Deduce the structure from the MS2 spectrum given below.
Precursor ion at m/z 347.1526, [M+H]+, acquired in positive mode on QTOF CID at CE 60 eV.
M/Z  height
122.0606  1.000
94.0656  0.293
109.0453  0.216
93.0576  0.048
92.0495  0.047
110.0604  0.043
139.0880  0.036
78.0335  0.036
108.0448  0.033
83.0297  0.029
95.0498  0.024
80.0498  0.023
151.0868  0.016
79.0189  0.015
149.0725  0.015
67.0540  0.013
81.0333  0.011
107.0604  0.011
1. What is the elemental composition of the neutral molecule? C17H19FN4O3
2. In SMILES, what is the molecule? COc1ccc(CNC(=O)CNC(=O)NCc2ccc(F)cc2)cn1
